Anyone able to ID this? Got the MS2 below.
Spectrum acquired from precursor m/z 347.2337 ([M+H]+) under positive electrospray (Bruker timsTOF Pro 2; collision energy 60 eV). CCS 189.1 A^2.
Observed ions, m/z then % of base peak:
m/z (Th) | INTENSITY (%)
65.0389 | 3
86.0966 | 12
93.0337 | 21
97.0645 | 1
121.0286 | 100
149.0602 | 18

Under [M+H]+, neutral M equals 347.2337 - 1.0073 = 346.2264 Da.
Mass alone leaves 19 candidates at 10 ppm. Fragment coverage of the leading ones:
C13H30N8OS +0.3 ppm, 100%
C20H30N2O3 +2.3 ppm, 100%
C15H28F2N6O -8.2 ppm, 88%
Rather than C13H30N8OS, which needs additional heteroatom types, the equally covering C20H30N2O3 is selected (+2.3 ppm, RDBE 7).
Proposed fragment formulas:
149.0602 C9H9O2+, loss of C11H22N2O
121.0286 C7H5O2+, loss of C13H26N2O
93.0337 C6H5O+, loss of C14H26N2O2
86.0966 C5H12N+, loss of C15H19NO3
Substructure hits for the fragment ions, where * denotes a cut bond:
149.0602 *C(=O)c1ccc(OCC)cc1
121.0286 *Oc1ccc(C(*)=O)cc1
93.0337 *Oc1ccc(*)cc1
86.0966 *N1CCCCC1
The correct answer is 4-ethoxy-N-{[4-(piperidin-1-yl)oxan-4-yl]methyl}benzamide, C20H30N2O3, SMILES CCOc1ccc(C(=O)NCC2(N3CCCCC3)CCOCC2)cc1.
